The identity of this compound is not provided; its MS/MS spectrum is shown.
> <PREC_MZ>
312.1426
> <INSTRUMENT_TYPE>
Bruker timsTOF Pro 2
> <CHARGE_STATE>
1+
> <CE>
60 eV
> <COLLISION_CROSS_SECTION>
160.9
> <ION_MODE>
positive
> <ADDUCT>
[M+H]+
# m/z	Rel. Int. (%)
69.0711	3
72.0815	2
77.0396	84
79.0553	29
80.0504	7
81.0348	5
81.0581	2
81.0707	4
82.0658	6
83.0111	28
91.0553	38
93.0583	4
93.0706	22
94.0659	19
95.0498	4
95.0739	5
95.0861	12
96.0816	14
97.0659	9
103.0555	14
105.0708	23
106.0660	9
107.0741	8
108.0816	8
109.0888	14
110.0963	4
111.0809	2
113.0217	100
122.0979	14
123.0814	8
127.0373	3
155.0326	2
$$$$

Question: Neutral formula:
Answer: C13H20F3NO4
Question: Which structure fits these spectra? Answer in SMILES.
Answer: O=C(CCOCC(F)(F)F)NC1CC(O)C12CCOCC2
Question: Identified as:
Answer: N-[(1R,3R)-3-hydroxy-7-oxaspiro[3.5]nonan-1-yl]-3-(2,2,2-trifluoroethoxy)propanamide
